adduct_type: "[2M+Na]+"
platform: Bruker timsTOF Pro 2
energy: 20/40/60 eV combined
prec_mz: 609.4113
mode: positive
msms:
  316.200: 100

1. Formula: C16H27N3O2
2. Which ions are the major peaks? 316.200 C16H27N3NaO2+
